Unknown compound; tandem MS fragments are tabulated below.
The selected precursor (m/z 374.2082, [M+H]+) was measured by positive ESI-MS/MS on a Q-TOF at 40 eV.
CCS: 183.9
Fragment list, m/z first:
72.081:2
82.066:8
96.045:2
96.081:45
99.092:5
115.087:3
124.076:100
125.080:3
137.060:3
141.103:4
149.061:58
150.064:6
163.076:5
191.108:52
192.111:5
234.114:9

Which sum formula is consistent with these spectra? C20H27N3O4
Annotation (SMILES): CC(C)(CNC(=O)NC1CC(=O)N(C2CC2)C1)c1ccc2c(c1)OCCO2
